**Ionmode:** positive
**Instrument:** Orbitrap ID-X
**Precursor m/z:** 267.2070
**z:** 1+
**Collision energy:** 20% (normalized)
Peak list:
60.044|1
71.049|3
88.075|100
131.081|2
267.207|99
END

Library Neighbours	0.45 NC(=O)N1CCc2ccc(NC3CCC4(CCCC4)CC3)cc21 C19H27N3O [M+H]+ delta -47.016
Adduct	[M+H]+
Neutral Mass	266.1994
Candidate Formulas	C15H26N2O2 (+1.1 ppm), C8H26N8S (-1.5 ppm), C10H27ClN6 (+4.3 ppm); 4 CHNOPSFCl formulas within 5 ppm
Formula	C15H26N2O2
Fragments	88.075 C4H10NO+
Smiles	C1(NC(=O)NC2CCOC2)CCC2CCCCC2C1
